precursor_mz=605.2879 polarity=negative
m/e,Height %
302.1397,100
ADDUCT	[2M-H]-
FORMULA	C17H21NO4
PRECURSOR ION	C34H41N2O8-
FRAGMENTS	302.1397 C17H20NO4-
INSTRUMENT	Bruker timsTOF Pro 2
COLLISION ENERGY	20 eV
CCS	237.3
